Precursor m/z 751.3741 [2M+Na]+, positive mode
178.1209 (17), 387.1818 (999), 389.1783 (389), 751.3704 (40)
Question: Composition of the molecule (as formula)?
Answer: C20H29ClN2O2
Question: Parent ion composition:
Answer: C40H58Cl2N4NaO4+
Question: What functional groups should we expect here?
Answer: methoxy; urea; benzene ring; aryl chloride
Question: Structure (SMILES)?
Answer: C1CC(C2(COC)CN(C(=O)NC(c3ccccc3Cl)C(C)C)C2)C1
Question: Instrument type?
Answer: Bruker timsTOF Pro 2
Question: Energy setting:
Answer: stepped 20/40/60 eV
Question: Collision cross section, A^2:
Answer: 280.5
